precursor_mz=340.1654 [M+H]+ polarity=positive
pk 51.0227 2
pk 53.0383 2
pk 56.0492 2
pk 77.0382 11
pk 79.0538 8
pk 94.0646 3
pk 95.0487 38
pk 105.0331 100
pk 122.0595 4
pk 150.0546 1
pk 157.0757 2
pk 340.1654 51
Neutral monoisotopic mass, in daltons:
339.1583
Identify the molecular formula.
C19H21N3O3
Translate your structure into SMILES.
CCc1cc(C(=O)N2CCN(C(=O)c3ccccc3)CC2)cc(=O)[nH]1
Instrument:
Orbitrap ID-X
Collision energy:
merged NCE 15/20/30/60
